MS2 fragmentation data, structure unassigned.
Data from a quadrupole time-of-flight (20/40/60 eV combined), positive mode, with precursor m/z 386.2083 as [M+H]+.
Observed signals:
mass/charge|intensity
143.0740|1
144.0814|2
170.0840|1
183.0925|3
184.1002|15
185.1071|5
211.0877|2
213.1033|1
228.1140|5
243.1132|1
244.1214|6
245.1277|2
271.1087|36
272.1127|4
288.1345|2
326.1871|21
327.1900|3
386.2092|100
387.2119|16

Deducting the [M+H]+ adduct from the precursor gives 386.2083 - 1.0073 = 385.2010 Da.
We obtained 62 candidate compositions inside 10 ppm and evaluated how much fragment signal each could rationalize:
C17H34F2NO2PS -1.5 ppm, 82%
C19H32NO5P -2.0 ppm, 81%
C21H27N3O4 +2.3 ppm, 84%
C20H32ClNO4 -2.5 ppm, 79%
C19H24FN7O -4.2 ppm, 84%
Equal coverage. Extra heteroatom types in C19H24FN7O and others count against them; C21H27N3O4 stands (+2.3 ppm, RDBE 10).
Consistent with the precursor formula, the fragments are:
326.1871 C19H24N3O2+, loss of acetic acid (C2H4O2)
271.1087 C15H15N2O3+, loss of C6H13NO
244.1214 C14H16N2O2+, loss of C7H12NO2
228.1140 C13H14N3O+, loss of C8H14O3
184.1002 C12H12N2+, loss of C9H16NO4
Putative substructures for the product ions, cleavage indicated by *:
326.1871 *Cc1c(C)nn(-c2ccc(C(=O)NC(C)C3CCCO3)cc2)c1C
271.1087 *C(=O)c1ccc(-n2nc(C)c(CCC(=O)O)c2C)cc1
244.1214 *c1ccc(-n2nc(C)c(CCC(=O)O)c2C)cc1
228.1140 *Cc1c(C)nn(-c2ccc(C(=O)N*)cc2)c1C
Everything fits Cc1nn(-c2ccc(C(=O)NC(C)C3CCCO3)cc2)c(C)c1CCC(=O)O, a C21H27N3O4 molecule.
